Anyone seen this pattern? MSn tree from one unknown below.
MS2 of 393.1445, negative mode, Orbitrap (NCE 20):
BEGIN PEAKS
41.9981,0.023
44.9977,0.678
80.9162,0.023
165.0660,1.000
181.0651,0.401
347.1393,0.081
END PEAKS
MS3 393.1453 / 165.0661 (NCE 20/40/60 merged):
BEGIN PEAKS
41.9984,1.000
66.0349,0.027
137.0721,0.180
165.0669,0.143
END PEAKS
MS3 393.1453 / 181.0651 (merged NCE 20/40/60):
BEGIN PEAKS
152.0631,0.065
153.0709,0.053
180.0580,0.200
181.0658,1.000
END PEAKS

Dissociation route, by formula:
C22H21N2O5-, minus C14H12O3 gives C8H9N2O2-
C22H21N2O5-, minus C9H12N2O4 gives C13H9O-
Which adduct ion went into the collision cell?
[M+HCOO]-
Formula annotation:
C21H20N2O3
Assigned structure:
Cn1cccc1C(O)CNC(=O)C1c2ccccc2Oc2ccccc21
